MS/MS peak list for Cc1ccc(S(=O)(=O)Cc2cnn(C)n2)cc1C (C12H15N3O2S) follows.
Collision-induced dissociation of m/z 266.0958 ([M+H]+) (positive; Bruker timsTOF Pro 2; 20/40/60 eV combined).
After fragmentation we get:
(153.0374 84.1) = C8H9OS+
(125.0425 4.2) = C7H9S+
(105.0703 2.7) = C8H9+
(96.0564 100.0) = C4H6N3+
(92.0623 2.0) = C7H8+
(91.0546 6.9) = C7H7+
(77.0397 2.7) = C6H5+
Ion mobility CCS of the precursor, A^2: 161.4
